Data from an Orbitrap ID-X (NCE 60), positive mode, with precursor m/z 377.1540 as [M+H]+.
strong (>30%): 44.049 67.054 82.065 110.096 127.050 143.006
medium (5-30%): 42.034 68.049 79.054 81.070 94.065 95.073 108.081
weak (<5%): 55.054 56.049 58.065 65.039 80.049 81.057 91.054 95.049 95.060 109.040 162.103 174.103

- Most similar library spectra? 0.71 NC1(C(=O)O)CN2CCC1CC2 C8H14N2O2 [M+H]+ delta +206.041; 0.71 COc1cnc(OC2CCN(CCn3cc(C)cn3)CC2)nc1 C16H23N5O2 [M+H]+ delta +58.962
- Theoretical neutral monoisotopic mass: 376.1466
- Write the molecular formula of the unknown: C19H22ClFN4O
- Identify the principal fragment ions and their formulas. 143.006 C7H5ClF+; 110.096 C7H12N+; 44.049 C2H6N+
- Identify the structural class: Carboxylic acids and derivatives / Carboxylic acid derivatives
- Resolved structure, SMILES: CN1CC2C(C1)C2CN(Cc1ccc(F)c(Cl)c1)C(=O)c1cn(C)cn1
